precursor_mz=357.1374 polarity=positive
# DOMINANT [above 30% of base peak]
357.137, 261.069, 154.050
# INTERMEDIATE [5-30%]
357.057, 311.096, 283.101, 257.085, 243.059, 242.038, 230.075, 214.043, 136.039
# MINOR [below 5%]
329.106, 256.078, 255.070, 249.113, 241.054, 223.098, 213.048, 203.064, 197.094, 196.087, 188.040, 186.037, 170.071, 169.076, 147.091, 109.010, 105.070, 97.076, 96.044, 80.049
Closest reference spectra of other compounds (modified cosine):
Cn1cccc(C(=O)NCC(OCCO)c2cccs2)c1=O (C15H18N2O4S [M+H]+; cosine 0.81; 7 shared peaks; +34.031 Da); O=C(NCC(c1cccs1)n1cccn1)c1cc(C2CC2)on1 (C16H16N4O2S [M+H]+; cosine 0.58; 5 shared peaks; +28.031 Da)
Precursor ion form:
[M+H]+
Identify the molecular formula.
C18H20N4O2S
Assign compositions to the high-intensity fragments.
283.101 C15H15N4S+; 261.069 C13H13N2O2S+; 136.039 C7H6NO2+
Instrument:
Orbitrap ID-X
Energy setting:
stepped or merged NCE 20/30/45/60
